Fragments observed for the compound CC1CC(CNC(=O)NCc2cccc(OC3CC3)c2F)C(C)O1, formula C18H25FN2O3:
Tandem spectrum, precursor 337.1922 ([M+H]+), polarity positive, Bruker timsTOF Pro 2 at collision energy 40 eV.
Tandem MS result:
peak_mz	norm. int.	Annotation
95.086	40	C7H11+
109.045	15	C7H6F+
112.113	42	C7H14N+
115.055	23	C9H7+
117.070	26	C9H9+
130.123	14	C7H16NO+
145.065	21	C10H9O+
165.071	100	C10H10FO+
